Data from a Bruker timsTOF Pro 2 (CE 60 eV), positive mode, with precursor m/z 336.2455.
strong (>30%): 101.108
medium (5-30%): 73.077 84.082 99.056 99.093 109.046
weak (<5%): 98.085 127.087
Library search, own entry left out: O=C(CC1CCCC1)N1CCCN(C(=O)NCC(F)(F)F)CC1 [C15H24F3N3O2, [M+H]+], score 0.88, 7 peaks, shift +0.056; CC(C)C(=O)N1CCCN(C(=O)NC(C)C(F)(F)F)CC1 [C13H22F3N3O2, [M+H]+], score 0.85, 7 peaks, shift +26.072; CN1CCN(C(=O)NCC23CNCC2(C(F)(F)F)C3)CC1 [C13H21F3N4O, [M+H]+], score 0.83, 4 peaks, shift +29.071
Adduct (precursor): [M+H]+
Monoisotopic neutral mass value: 335.2373
Candidate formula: C19H30FN3O
Note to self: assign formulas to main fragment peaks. 101.108 C5H13N2+, 99.093 C5H11N2+, 99.056 C4H7N2O+, 84.082 C5H10N+, 73.077 C3H9N2+
Can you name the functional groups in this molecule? tertiary amine; urea; benzene ring; aryl fluoride
Translate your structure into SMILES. CC(Cc1ccc(F)cc1)NC(=O)N1CCCN(C(C)(C)C)CC1
